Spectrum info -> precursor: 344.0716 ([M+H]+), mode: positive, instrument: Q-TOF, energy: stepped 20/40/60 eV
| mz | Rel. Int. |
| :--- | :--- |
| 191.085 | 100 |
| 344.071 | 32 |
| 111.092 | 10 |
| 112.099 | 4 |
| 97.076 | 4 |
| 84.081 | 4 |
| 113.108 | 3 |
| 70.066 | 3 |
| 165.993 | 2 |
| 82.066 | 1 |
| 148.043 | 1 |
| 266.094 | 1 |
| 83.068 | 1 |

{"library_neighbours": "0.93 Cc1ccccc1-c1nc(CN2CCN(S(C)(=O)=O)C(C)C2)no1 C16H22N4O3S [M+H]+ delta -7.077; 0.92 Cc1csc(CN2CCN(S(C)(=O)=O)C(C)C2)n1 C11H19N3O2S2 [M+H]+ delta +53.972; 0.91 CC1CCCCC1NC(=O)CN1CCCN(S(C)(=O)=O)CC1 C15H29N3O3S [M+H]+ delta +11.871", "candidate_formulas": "C11H16F3N3O2S2 (+2.1 ppm), C14H7F2N7O2 (+4.1 ppm), C15H12F3NO5 (-7.1 ppm), C10H10FN7O6 (-9.7 ppm); 101 CHNOPSFCl formulas within 10 ppm", "formula": "C11H16F3N3O2S2", "fragments": "191.085 C7H15N2O2S+; 112.099 C6H12N2+; 111.092 C6H11N2+; 97.076 C5H9N2+; 84.081 C5H10N+", "groups": "tertiary amine; sulfonamide; piperazine; thiazole; trifluoromethyl", "smiles": "CC1CN(Cc2nc(C(F)(F)F)cs2)CCN1S(C)(=O)=O"}
